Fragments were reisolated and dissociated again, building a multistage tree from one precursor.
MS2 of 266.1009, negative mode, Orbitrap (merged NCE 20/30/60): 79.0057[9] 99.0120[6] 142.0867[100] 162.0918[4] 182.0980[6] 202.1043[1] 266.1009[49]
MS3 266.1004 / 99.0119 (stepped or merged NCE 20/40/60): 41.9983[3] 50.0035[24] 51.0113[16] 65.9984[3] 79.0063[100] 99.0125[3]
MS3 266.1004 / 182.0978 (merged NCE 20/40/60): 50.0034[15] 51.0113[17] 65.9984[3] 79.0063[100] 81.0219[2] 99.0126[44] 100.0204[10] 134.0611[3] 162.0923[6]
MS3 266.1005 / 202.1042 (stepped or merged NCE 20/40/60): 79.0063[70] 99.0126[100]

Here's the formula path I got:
C11H15F3NO3-, minus CH2F2O2 gives C10H13FNO-
C11H15F3NO3-, minus CHFO2 gives C10H14F2NO-
Question: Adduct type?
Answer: [M-H]-
Question: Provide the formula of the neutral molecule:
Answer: C11H16F3NO3
Question: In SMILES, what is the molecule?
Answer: CC1(C(=O)O)CCCN(C(=O)CCC(F)(F)F)C1
Question: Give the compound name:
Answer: 3-methyl-1-(4,4,4-trifluorobutanoyl)piperidine-3-carboxylic acid
